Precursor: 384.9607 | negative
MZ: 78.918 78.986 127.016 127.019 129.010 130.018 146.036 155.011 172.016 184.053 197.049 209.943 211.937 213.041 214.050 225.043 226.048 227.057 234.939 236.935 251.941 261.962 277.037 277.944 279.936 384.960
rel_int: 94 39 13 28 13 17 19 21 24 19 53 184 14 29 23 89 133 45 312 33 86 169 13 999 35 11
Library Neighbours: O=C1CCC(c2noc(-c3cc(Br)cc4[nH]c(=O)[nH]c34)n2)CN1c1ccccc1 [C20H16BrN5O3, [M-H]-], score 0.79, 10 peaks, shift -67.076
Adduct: [M-H]-
Formula: C12H11BrN4O4S
Smiles: c12[nH]c(=O)[nH]c1cc(Br)cc2-c1nc(CCS(C)(=O)=O)no1
Instrument: Bruker timsTOF Pro 2
Collision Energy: 40 eV
Ccs: 179.4
